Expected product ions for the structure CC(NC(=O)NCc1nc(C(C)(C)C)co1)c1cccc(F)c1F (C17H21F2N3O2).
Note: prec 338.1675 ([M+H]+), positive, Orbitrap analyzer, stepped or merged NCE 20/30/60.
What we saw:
peaks = [(338.167, 2, "C17H22F2N3O2+"), (181.097, 13, "C9H13N2O2+"), (155.118, 100, "C8H15N2O+"), (141.051, 12, "C8H7F2+"), (138.091, 64, "C8H12NO+"), (126.091, 4, "C7H12NO+"), (121.045, 3, "C8H6F+"), (110.096, 32, "C7H12N+"), (91.054, 2, "C7H7+"), (57.070, 13, "C4H9+"), (54.034, 24, "C3H4N+")]
